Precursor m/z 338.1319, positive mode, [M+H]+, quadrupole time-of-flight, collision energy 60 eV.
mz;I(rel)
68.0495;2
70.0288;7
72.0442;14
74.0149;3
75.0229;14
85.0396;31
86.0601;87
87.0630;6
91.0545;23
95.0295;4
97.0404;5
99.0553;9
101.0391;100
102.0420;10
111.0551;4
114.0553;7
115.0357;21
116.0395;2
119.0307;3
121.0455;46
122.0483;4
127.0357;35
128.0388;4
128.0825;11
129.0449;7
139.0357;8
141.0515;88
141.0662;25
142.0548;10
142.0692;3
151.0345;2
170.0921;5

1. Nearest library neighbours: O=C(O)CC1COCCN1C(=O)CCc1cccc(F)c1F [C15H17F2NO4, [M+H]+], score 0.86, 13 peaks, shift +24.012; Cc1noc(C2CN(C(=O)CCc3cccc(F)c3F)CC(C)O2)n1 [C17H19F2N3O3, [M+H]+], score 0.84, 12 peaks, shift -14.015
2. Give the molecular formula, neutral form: C16H17F2N3O3
3. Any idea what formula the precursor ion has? C16H18F2N3O3+
4. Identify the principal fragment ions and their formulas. 141.0515 C8H7F2+; 101.0391 C8H5+; 86.0601 C4H8NO+
5. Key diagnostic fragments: 91.0545 = benzyl/tropylium
6. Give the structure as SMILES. Cc1nnc(C2CN(C(=O)CCc3cccc(F)c3F)CCO2)o1
